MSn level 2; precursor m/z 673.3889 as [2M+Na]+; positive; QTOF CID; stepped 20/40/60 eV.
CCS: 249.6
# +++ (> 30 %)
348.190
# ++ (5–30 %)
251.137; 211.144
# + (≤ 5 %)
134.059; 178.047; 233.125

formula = C16H27N3O4
fragments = 348.190 C16H27N3NaO4+, 211.144 C11H19N2O2+, 134.059 C6H9NNaO+
smiles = C1(N(CC(=O)O)C(=O)C2CCCN(C(=O)N(CC)CC)C2)CC1
name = 2-{N-cyclopropyl-1-[1-(diethylcarbamoyl)piperidin-3-yl]formamido}acetic acid
